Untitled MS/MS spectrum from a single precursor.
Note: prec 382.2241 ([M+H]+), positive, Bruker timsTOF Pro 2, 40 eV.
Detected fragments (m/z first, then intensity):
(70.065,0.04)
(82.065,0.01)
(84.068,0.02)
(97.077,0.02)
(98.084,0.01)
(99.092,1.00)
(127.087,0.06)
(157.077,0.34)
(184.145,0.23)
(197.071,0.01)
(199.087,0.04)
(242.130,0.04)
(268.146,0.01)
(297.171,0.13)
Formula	C21H27N5O2
Smiles	C1CN(CC(=O)NC2CC2)CCN1C(=O)CCc1cnn(-c2ccccc2)c1
Name	N-cyclopropyl-2-{4-[3-(1-phenyl-1H-pyrazol-4-yl)propanoyl]piperazin-1-yl}acetamide
